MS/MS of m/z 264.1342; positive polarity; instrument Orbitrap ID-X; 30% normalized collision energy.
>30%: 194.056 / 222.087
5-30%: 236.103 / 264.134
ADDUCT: [M+H]+
FORMULA: C13H17N3O3
SMILES: CCOC(=O)c1cc(=O)[nH]c2c1c(C)nn2C(C)C
